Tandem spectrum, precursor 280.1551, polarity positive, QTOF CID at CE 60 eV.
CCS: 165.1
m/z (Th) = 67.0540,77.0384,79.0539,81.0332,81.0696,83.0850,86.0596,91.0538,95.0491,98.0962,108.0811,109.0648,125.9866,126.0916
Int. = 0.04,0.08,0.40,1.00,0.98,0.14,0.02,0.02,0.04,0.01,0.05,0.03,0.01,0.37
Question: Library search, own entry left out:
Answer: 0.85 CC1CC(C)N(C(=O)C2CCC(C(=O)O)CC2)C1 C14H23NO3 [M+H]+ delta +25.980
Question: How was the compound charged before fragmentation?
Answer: [M+H]+
Question: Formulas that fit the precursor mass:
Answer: C15H21NO4 (+2.7 ppm), C8H18FN7O3 (+8.3 ppm), C12H25NO4S (-9.3 ppm); 14 CHNOPSFCl formulas within 10 ppm
Question: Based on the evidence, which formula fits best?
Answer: C15H21NO4
Question: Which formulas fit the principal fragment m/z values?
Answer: 81.0696 C6H9+; 81.0332 C5H5O+; 79.0539 C6H7+
Question: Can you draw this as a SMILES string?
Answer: COC(=O)C1CCCC(NC(=O)CCc2ccco2)C1
Question: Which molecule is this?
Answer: methyl 3-[3-(furan-2-yl)propanamido]cyclohexane-1-carboxylate
